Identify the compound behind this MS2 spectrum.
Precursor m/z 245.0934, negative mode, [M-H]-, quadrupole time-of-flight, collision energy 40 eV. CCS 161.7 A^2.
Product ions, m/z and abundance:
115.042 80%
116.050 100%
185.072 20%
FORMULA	C13H14N2O3
SMILES	COC(=O)C(C)NC(=O)c1ccc2[nH]ccc2c1
